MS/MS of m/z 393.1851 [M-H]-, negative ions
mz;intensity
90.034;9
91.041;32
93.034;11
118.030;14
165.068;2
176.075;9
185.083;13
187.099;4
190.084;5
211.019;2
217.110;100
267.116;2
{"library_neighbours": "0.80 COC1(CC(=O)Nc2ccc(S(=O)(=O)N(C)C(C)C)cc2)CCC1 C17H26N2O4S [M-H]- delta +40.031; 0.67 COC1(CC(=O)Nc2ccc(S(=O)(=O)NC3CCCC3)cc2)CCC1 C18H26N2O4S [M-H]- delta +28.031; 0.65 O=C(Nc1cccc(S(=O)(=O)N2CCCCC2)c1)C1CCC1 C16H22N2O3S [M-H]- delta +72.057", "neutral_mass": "394.1926", "formula": "C20H30N2O4S", "fragments": "217.110 C13H15NO2-, 176.075 C7H14NO2S-, 118.030 C7H4NO-, 93.034 C6H5O-, 90.034 C6H4N-", "smiles": "COC1(CC(=O)Nc2cccc(S(=O)(=O)N(C)C3CCCCC3)c2)CCC1", "instrument": "Bruker timsTOF Pro 2", "collision_energy": "60 eV", "ccs": "204.9"}
